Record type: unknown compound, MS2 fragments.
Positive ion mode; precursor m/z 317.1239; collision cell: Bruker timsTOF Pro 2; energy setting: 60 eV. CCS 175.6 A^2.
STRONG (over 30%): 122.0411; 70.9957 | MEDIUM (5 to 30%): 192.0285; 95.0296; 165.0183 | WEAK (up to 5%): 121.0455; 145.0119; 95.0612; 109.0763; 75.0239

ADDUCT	[M+H]+
FORMULA	C16H17FN4S
SMILES	Cc1cnn(CCNCc2csc(-c3ccc(F)cc3)n2)c1
NAME	{[2-(4-fluorophenyl)-1,3-thiazol-4-yl]methyl}[2-(4-methyl-1H-pyrazol-1-yl)ethyl]amine
